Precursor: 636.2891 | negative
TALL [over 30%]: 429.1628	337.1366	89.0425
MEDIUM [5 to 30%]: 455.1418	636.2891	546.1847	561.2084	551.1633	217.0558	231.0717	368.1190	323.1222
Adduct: [M-H]-
Candidate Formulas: C38H43N3O4S (-1.6 ppm), C21H47N7O13S (+1.8 ppm), C27H54ClFNO8PS (-2.6 ppm), C31H43N9O2S2 (-2.7 ppm), C29H44ClN7O7 (-4.2 ppm); 267 CHNOPSFCl formulas within 5 ppm
Formula: C38H43N3O4S
Groups: carboxylic acid; thioether; benzene ring; pyridine; indole
Smiles: CCOc1ccc(-c2ccc(Cn3c(CC(C)(C)C(=O)O)c(SC(C)(C)C)c4cc(OCc5ccc(C)cn5)ccc43)cc2)cn1
Name: Fiboflapon
Instrument: Orbitrap ID-X
Collision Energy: 30% (normalized)
